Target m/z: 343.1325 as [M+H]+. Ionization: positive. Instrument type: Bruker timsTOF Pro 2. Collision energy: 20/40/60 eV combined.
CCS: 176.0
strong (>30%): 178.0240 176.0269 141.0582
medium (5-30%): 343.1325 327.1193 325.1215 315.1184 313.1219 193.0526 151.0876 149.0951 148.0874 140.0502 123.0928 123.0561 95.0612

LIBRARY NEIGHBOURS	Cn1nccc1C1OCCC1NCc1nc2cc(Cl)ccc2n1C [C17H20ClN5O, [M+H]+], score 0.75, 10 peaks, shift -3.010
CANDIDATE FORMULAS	C18H19ClN4O (+1.4 ppm), C12H20F6O4 (-4.0 ppm), C21H17F3O (+6.1 ppm), C19H22N2S2 (+8.1 ppm); 74 CHNOPSFCl formulas within 10 ppm
FORMULA	C18H19ClN4O
NEUTRAL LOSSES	H2O (water) to 325.1215
GROUPS	secondary amine; benzene ring; pyridine; pyrazole; aryl chloride
SMILES	Cn1nccc1C1OCCC1NCc1cc(Cl)cc2cccnc12
NAME	(2S,3S)-N-[(6-chloroquinolin-8-yl)methyl]-2-(1-methyl-1H-pyrazol-5-yl)oxolan-3-amine
